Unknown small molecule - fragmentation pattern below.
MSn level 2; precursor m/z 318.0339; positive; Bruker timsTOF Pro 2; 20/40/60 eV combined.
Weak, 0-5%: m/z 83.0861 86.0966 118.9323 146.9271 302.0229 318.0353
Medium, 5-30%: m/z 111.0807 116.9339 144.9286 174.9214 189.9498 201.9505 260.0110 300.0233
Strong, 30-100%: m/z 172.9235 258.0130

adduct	[M+H]+
formula	C12H16BrNO4
smiles	CC(C)CC(CC(=O)O)NC(=O)c1coc(Br)c1
